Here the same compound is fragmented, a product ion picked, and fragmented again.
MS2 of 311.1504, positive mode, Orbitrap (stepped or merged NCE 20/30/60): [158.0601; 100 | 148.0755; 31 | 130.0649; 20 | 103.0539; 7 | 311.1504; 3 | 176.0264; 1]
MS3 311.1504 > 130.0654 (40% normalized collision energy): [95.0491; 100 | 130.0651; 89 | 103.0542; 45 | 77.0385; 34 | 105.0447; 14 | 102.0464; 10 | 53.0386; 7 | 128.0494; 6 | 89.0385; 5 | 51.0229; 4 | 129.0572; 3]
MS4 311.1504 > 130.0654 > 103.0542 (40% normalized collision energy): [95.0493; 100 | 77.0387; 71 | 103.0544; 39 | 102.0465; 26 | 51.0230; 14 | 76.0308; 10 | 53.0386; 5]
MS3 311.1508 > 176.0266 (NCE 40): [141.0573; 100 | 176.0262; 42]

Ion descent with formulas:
C17H19N4O2+ -(C8H11N3O2)-> C9H8N+ -(CHN)-> C8H7+
- Which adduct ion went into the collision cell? [M+H]+
- What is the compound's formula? C17H18N4O2
- Structure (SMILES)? Cn1ccc2c(C(=O)N3CCC(c4ncon4)CC3)cccc21
